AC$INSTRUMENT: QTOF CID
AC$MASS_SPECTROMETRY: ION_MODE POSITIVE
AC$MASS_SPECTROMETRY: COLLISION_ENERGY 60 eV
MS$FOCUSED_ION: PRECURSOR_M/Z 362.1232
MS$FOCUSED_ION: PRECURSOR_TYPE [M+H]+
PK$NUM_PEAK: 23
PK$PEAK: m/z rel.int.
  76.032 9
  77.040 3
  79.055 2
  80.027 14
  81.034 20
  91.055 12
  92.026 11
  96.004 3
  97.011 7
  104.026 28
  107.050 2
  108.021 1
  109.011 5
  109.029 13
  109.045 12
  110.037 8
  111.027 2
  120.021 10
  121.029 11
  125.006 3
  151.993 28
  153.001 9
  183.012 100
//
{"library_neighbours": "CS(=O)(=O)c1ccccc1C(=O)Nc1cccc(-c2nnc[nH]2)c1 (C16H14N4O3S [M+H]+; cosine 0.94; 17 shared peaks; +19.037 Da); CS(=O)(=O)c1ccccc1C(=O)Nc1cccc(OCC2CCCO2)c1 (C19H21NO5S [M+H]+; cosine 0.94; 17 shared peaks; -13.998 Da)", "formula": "C19H20FNO3S", "fragments": "183.012 C8H7O3S+, 109.045 C7H6F+, 109.011 C6H5S+, 104.026 C7H4O+, 97.011 C5H5S+", "smiles": "c1(C(=O)NC2CCC(c3cccc(F)c3)C2)ccccc1S(C)(=O)=O"}
